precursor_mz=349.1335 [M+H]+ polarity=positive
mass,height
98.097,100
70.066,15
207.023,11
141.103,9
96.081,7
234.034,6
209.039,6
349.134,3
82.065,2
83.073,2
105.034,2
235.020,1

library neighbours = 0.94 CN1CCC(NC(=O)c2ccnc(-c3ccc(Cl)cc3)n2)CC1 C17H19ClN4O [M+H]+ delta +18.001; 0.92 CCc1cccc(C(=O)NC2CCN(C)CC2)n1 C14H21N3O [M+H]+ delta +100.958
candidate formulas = C14H14F2N8O (+1.0 ppm), C16H20N4O3S (+1.8 ppm), C14H27Cl2FO4 (-2.4 ppm), C13H24ClF3N2OS (+3.5 ppm); 88 CHNOPSFCl formulas within 10 ppm
formula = C16H20N4O3S
smiles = CN1CCC(NC(=O)c2nccc3c(S(N)(=O)=O)cccc23)CC1
instrument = Bruker timsTOF Pro 2
collision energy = 40 eV
ccs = 186.6
